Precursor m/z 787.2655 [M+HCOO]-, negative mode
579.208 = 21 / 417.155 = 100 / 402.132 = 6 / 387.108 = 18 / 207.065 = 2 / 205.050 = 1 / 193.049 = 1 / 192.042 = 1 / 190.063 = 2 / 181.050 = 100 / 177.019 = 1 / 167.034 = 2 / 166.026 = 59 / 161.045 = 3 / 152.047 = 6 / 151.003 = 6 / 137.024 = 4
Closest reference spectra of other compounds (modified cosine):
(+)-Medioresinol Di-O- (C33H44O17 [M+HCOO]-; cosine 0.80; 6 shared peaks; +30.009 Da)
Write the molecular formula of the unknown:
C34H46O18
Which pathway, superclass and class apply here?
Shikimates and Phenylpropanoids > Lignans
Structure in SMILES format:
O1C(CO)C(O)C(O)C(O)C1Oc1c(OC)cc(C2OCC3C(c4cc(OC)c(OC5OC(CO)C(O)C(O)C5O)c(OC)c4)OCC23)cc1OC
Which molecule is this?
Liriodendrin
What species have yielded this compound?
Eleutherococcus senticosus, Viscum album, Kalopanax septemlobus, among others
Which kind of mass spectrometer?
Orbitrap ID-X, MSn scans merged into one pseudo-MS2
Energy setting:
merged NCE 15/20/40/60
